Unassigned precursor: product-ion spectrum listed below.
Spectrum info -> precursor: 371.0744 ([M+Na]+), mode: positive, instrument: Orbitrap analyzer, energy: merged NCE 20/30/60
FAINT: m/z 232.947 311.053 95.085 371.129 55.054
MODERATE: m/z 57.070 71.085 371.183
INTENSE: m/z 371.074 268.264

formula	C17H16O8
smiles	COC(=O)c1c(O)cc(C)cc1Oc1c(OC)cc(O)cc1C(=O)O
